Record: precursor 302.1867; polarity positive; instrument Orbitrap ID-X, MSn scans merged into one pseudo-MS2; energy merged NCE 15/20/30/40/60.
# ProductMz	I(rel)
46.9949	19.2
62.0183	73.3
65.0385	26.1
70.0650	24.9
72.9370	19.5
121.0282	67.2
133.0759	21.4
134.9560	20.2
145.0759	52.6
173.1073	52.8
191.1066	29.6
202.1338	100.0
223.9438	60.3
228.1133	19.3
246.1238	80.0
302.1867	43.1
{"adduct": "[M+H]+", "neutral_mass": "301.1790", "formula": "C17H23N3O2", "fragments": "246.1238 C13H16N3O2+; 202.1338 C12H16N3+; 173.1073 C11H13N2+", "groups": "carbamate; benzene ring; piperidine; imidazole", "smiles": "C(=O)(OC(C)(C)C)N1CCCC(c2nc3ccccc3[nH]2)C1"}
